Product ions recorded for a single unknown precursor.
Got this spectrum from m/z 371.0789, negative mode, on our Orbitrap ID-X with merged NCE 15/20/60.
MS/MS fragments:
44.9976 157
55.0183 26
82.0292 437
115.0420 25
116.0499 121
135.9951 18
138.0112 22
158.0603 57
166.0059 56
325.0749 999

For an [M+HCOO]- ion, the uncharged species has mass 371.0789 - 44.9982 = 326.0807 Da.
Taking C18H15ClN2O2 from the 41 candidates at 5 ppm (-4.6 ppm error, RDBE 12).
Major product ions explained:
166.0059 C8H5ClNO-, loss of C11H11NO3
158.0603 C10H8NO-, loss of C9H8ClNO3
116.0499 C8H6N-, loss of C11H10ClNO4
82.0292 C4H4NO-, loss of C15H12ClNO3
Each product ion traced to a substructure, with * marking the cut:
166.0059 *C(=O)NCc1ccc(Cl)cc1
158.0603 *c1c(-c2ccccc2)noc1C
82.0292 *c1noc(C)c1*
We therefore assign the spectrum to Cc1onc(-c2ccccc2)c1C(=O)NCc1ccc(Cl)cc1, a compound of formula C18H15ClN2O2.
